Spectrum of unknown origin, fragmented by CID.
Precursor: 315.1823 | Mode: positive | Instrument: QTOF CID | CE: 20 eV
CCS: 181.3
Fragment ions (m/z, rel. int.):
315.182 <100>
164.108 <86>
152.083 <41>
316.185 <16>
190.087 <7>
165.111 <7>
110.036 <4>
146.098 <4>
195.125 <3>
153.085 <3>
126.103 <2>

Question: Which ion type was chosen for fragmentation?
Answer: [M+H]+
Question: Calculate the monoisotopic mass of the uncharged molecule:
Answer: 314.1743
Question: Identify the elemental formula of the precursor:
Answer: C17H23N4O2+
Question: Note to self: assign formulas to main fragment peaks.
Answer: 195.125 C9H15N4O+, 190.087 C11H12NO2+, 164.108 C10H14NO+, 152.083 C7H10N3O+, 146.098 C10H12N+, 110.036 C4H4N3O+
Question: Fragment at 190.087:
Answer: C11H12NO2+
Question: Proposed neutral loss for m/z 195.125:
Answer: C8H8O
Question: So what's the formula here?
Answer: C17H22N4O2
Question: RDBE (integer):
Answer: 9
Question: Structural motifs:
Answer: urea, benzene ring, morpholine, pyrazole
Question: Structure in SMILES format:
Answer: CC(C)n1ccc(NC(=O)N2CCOC(c3ccccc3)C2)n1
